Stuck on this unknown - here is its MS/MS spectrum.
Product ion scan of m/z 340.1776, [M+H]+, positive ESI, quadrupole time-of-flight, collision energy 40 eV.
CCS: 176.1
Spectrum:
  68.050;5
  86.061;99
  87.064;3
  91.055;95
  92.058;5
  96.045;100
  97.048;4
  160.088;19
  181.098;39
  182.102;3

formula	C18H21N5O2
rdbe	11
groups	tertiary amine, benzene ring, morpholine
smiles	Cc1oncc1CN1CCOCC1c1ncnn1Cc1ccccc1
